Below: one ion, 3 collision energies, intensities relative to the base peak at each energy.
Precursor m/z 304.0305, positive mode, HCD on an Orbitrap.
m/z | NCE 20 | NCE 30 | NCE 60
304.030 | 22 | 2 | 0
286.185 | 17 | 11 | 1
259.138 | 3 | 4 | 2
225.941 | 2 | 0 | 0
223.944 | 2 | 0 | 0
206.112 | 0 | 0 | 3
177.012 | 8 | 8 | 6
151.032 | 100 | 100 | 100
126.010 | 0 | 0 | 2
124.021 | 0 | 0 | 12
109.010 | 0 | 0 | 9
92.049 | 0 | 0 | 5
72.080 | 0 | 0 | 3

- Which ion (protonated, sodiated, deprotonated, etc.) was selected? [M+H]+
- Peak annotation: 151.032 C7H7N2S+
- Empirical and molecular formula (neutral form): C14H10ClN3OS
- Any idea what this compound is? N-(1,3-benzothiazol-2-yl)-N'-(2-chlorophenyl)urea
- Proposed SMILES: O=C(Nc1nc2ccccc2s1)Nc1ccccc1Cl
